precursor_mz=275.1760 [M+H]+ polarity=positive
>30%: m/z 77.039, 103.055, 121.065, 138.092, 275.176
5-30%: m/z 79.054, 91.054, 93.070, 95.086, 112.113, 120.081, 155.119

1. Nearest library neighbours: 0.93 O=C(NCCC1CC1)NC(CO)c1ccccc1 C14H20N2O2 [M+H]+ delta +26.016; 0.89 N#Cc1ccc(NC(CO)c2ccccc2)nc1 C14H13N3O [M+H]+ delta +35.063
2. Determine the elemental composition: C16H22N2O2
3. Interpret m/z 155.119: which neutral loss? C8H8O
4. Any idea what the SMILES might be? O=C(NCCC1=CCCC1)NC(CO)c1ccccc1
5. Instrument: Bruker timsTOF Pro 2
6. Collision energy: stepped 20/40/60 eV
7. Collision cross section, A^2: 167.0
